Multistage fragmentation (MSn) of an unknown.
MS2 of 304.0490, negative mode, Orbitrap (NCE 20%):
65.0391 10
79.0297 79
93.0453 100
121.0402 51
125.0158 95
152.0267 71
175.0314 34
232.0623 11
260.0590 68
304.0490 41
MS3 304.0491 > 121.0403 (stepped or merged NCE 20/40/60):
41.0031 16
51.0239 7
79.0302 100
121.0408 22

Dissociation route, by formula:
C14H11ClN3O3- -(C8H6ClNO2)-> C6H5N2O-
Adduct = [M-H]-
Formula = C14H12ClN3O3
Smiles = O=C(O)CN(Cc1ccc(Cl)cc1)C(=O)c1ccnnc1
